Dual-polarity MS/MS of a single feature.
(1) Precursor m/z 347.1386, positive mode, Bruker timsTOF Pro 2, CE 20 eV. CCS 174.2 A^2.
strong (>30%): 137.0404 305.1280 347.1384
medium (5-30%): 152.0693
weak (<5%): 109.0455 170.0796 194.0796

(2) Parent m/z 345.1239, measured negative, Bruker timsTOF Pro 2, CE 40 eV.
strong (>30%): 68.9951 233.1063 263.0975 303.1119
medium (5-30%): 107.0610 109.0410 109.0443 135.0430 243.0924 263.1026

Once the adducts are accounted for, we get 346.1313 from 347.1386 as [M+H]+, 346.1312 from 345.1239 as [M-H]-.
{"formula": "C16H18F4N2O2", "fragments": "from the [M-H]- precursor, 303.1119 C14H15F4N2O-, 263.0975 C14H13F2N2O-, 135.0430 C6H6F3-, 107.0610 C6H7N2-, 68.9951 CF3-", "smiles": "CC(=O)N1CC(NC(=O)c2ccc(C)c(F)c2)CCC1C(F)(F)F"}
